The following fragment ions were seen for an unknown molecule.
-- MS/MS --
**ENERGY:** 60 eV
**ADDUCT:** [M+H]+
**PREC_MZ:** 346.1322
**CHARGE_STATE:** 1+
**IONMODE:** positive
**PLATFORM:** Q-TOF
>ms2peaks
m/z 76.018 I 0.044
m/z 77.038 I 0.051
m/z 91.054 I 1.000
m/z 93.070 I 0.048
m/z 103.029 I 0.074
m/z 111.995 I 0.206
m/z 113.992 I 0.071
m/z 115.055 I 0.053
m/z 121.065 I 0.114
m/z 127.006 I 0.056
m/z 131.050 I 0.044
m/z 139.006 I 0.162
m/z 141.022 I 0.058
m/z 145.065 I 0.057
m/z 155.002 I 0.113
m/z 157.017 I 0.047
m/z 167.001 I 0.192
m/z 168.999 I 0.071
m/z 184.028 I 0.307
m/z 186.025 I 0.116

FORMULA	C18H20ClN3O2
SMILES	COc1ccccc1CC1CCCN1c1ncc(C(N)=O)cc1Cl
